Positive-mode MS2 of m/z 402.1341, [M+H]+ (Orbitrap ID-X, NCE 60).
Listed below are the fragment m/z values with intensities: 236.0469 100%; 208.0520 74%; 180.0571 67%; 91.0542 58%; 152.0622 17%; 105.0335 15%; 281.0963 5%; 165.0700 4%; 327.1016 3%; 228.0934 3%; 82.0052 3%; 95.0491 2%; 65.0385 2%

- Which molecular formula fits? C24H19NO5
- Structure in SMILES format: O=C(O)CNC(=O)c1c(-c2ccccc2)oc2ccc(OCc3ccccc3)cc12
